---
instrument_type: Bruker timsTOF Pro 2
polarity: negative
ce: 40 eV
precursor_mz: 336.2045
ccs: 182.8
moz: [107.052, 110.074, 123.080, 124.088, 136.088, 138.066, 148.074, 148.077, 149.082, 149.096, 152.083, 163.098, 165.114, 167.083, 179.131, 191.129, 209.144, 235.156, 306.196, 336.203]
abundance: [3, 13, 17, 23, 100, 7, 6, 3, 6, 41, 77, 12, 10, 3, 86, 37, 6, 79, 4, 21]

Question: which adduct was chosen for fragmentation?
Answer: [M-H]-
Question: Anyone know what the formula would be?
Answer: C16H27N5O3
Question: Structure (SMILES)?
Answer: CCCc1n[nH]c(C2CN(CC(=O)NCC3CCOC3)CCO2)n1
